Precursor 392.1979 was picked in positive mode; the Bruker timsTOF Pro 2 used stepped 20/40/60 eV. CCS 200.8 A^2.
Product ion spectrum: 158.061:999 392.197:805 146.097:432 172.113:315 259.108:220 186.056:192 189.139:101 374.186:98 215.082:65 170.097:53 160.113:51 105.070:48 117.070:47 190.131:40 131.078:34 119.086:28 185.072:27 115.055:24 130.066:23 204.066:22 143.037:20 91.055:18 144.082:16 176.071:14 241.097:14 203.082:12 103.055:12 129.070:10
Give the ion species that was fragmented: [M+H]+
Which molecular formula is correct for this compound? C23H25N3O3
Please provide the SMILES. COc1ccc2nc(C(=O)NCC(O)CN3CCc4ccccc4C3)ccc2c1
Chemical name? N-[2-hydroxy-3-(1,2,3,4-tetrahydroisoquinolin-2-yl)propyl]-6-methoxyquinoline-2-carboxamide
